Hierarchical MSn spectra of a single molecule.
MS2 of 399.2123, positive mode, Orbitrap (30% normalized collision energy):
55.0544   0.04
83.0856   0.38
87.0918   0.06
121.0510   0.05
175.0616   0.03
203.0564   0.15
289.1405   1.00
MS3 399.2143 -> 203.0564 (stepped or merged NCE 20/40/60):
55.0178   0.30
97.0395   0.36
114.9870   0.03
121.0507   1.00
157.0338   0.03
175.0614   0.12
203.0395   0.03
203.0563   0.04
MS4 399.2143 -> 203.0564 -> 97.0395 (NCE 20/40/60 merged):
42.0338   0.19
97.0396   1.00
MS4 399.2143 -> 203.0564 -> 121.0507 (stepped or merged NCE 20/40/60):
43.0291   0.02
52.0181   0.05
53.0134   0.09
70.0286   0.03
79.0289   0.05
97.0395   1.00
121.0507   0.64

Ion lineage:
C20H27N6O3+ -(C11H20N2O)-> C9H7N4O2+ -(C5H2N2O)-> C4H5N2O+
C20H27N6O3+ -(C11H20N2O)-> C9H7N4O2+ -(C4H2O2)-> C5H5N4+
- Precursor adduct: [M+H]+
- State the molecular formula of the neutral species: C20H26N6O3
- Annotation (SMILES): O=C(CCc1nc(-c2ncccn2)no1)N1CCN(C(=O)C2CCCCC2)CC1
